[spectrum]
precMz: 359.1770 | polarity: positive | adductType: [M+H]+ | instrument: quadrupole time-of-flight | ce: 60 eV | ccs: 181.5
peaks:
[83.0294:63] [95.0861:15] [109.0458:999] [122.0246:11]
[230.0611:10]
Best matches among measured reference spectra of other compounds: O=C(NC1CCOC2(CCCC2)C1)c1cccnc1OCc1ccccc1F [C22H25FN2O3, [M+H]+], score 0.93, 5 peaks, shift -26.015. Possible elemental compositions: C20H23FN2O3 (+1.3 ppm), C12H27FN4O5S (+3.1 ppm), C17H30ClF3S (-3.2 ppm), C19H28ClFO3 (-3.8 ppm), C14H32Cl2N4S (-7.7 ppm); 65 CHNOPSFCl formulas within 10 ppm. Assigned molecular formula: C20H23FN2O3. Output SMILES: CC1(C)CC(NC(=O)c2cccnc2OCc2ccccc2F)CCO1.
